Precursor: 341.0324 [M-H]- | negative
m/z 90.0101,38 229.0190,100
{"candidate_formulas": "C13H9F3N4O2S (-0.5 ppm), C16H14ClF2O2P (+2.6 ppm), C14H10F3N2O3P (+4.6 ppm), C20H10ClF3 (-7.7 ppm), C11H17ClFN2O3PS (+7.8 ppm); 124 CHNOPSFCl formulas within 10 ppm", "formula": "C13H9F3N4O2S", "precursor_ion": "C13H8F3N4O2S-", "smiles": "c1(=O)[nH]c(-c2cnc(OCC(F)(F)F)cn2)nc2sc(C)cc12", "instrument": "Bruker timsTOF Pro 2", "collision_energy": "60 eV", "ccs": "177.8"}
